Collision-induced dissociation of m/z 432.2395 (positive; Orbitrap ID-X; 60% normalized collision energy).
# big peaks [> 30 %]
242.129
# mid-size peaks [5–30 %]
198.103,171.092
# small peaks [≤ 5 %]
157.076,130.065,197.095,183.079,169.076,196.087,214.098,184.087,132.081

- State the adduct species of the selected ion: [M+H]+
- Formula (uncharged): C25H29N5O2
- Functional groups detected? amide; aniline nitrogen; benzene ring; piperazine; morpholine; pyrazole
- 2D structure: O=C(Cn1cc(-c2ccccc2)c(N2CCOCC2)n1)N1CCN(c2ccccc2)CC1
